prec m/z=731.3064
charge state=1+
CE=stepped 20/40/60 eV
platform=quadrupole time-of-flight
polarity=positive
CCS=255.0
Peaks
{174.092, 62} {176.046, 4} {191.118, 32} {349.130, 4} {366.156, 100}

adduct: [2M+H]+
formula: C19H19N5O3
precursor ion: C38H39N10O6+
fragments: 366.156 C19H20N5O3+; 191.118 C11H15N2O+; 174.092 C11H12NO+
smiles: Cn1ncc2c(O)c(C(=O)NCc3cccc(N4CCCC4=O)c3)cnc21
